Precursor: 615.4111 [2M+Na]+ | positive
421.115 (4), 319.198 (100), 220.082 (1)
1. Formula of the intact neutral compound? C16H28N2O3
2. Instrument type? Bruker timsTOF Pro 2
3. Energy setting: 40 eV
4. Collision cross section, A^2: 246.6
